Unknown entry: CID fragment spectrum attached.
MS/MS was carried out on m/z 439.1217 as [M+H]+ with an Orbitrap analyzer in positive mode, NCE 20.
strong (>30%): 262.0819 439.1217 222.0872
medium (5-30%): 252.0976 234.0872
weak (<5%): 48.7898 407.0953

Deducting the [M+H]+ adduct from the precursor gives 439.1217 - 1.0073 = 438.1144 Da.
Within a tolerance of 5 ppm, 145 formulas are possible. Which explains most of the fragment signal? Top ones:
C17H22N6O4S2 +0.1 ppm, 99%
C17H14N10O5 -1.0 ppm, 99%
C15H22F4O10 -1.1 ppm, 99%
C19H17F3N4O5 -1.6 ppm, 99%
Tie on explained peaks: C19H17F3N4O5 vs C17H14N10O5. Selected C19H17F3N4O5 at -1.6 ppm, RDBE 12.
Observed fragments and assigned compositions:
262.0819 C12H12N3O4+, loss of C7H6F3NO
234.0872 C11H12N3O3+, loss of C8H6F3NO2
222.0872 C10H12N3O3+, loss of C9H6F3NO2
Structural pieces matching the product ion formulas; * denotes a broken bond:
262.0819 *C(=O)Cn1c(=O)c2c(OC)c(C)cnc2n(C)c1=O
234.0872 *Cn1c(=O)c2c(OC)c(C)cnc2n(C)c1=O
222.0872 *n1c(=O)c2c(OC)c(C)cnc2n(C)c1=O
Hence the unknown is COc1c(C)cnc2c1c(=O)n(CC(=O)Nc1ccc(OC(F)(F)F)cc1)c(=O)n2C, corresponding to C19H17F3N4O5.
